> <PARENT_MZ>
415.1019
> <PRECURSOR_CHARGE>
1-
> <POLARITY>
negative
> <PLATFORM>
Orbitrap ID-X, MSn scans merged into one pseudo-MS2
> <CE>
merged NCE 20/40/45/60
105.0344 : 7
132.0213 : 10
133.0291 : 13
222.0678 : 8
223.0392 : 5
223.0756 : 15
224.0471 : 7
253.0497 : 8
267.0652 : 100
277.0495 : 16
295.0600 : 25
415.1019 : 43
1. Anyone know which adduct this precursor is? [M-H]-
2. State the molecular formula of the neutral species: C21H20O9
3. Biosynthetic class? Shikimates and Phenylpropanoids / Isoflavonoids
4. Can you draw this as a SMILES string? O=c1c(-c2ccc(O)cc2)coc2c(C3OC(CO)C(O)C(O)C3O)c(O)ccc12
5. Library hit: Puerarin
